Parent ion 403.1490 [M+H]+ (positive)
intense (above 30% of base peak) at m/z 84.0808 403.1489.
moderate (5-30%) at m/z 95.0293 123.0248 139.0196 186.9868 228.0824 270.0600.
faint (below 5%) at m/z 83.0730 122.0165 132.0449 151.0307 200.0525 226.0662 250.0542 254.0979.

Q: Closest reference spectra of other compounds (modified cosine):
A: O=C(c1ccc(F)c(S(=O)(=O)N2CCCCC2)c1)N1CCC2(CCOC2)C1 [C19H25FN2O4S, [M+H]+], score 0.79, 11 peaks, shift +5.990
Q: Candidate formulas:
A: C29H19FO (-0.7 ppm), C21H23FN2O3S (+0.9 ppm), C10H27N8O3PS2 (+8.0 ppm), C18H33Cl2FS2 (+8.1 ppm), C12H24ClF5N4O3 (-9.9 ppm); 159 CHNOPSFCl formulas within 10 ppm
Q: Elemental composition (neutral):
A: C21H23FN2O3S
Q: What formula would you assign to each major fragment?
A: 270.0600 C12H13FNO3S+, 254.0979 C16H13FNO+, 228.0824 C14H11FNO+, 186.9868 C7H4FO3S+, 123.0248 C7H4FO+, 122.0165 C7H3FO+, 95.0293 C6H4F+, 84.0808 C5H10N+
Q: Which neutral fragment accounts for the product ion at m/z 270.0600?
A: C9H11N
Q: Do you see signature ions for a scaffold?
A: 84.0808 = tetrahydropyridinium (piperidine type)
Q: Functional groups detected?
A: amide, sulfonamide, benzene ring, piperidine, aryl fluoride
Q: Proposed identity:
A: 1-[4-fluoro-3-(piperidine-1-sulfonyl)benzoyl]-1,2,3,4-tetrahydroquinoline
Q: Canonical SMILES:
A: O=C(c1ccc(F)c(S(=O)(=O)N2CCCCC2)c1)N1CCCc2ccccc21
Q: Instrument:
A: Bruker timsTOF Pro 2
Q: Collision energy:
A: 20/40/60 eV combined
Q: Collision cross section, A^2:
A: 192.1
